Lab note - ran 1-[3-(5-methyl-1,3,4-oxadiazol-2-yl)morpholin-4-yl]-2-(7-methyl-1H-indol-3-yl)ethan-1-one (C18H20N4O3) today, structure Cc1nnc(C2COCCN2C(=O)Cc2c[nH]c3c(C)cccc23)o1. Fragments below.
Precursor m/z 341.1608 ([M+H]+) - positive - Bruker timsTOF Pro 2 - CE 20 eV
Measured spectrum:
85.0404,4
86.0604,25
144.0818,100
170.0935,29
172.0761,5
257.1297,3
341.1606,4
